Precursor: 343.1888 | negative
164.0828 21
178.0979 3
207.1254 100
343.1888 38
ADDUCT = [M-H]-
FORMULA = C17H24N6O2
FRAGMENTS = 207.1254 C10H15N4O-; 164.0828 C8H10N3O-
RDBE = 9
SMILES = CCn1cc(CC(=O)N2CCC(c3cc(O)nc(N(C)C)n3)C2)cn1
INSTRUMENT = Bruker timsTOF Pro 2
COLLISION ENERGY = stepped 20/40/60 eV
CCS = 193.2
